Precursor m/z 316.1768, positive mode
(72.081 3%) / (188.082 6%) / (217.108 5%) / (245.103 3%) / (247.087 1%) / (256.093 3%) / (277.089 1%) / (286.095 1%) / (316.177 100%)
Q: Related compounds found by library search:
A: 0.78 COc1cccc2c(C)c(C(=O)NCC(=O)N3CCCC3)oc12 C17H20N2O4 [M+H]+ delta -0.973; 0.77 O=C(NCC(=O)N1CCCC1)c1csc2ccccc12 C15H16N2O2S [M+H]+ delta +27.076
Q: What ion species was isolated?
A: [M+H]+
Q: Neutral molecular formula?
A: C16H21N5O2
Q: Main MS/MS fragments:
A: 217.108 C11H13N4O+, 188.082 C10H10N3O+, 72.081 C4H10N+
Q: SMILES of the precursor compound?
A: Cc1cc(C(=O)N2CC(=O)NCC2(C)C)c2c(C)nn(C)c2n1
Q: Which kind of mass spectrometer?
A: Orbitrap ID-X
Q: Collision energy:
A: NCE 20
